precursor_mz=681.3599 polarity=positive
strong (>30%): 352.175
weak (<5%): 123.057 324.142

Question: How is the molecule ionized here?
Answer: [2M+Na]+
Question: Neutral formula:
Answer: C17H23N5O2
Question: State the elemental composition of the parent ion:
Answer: C34H46N10NaO4+
Question: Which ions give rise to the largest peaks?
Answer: 352.175 C17H23N5NaO2+; 123.057 C6H7N2O+
Question: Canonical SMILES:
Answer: Cc1nn(C)cc1C(=O)N1CCCCC1c1nnc(C2CCC2)o1
Question: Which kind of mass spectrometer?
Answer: Bruker timsTOF Pro 2
Question: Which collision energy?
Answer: 60 eV
Question: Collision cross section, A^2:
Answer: 265.1
